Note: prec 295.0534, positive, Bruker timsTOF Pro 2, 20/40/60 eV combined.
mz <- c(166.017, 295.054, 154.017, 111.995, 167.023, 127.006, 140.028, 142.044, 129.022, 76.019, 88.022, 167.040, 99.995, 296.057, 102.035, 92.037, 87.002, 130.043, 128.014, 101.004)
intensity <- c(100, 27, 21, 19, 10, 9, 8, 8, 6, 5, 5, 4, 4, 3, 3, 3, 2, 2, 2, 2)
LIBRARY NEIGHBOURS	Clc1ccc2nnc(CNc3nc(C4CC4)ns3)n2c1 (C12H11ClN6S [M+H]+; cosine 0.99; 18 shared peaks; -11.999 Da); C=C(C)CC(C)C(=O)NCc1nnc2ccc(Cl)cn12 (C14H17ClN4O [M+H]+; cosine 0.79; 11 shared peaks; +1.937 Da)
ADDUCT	[M+H]+
FORMULA	C11H11ClN6S
SMILES	CCc1nsc(NCc2nnc3ccc(Cl)cn23)n1
NAME	N-({6-chloro-[1,2,4]triazolo[4,3-a]pyridin-3-yl}methyl)-3-ethyl-1,2,4-thiadiazol-5-amine
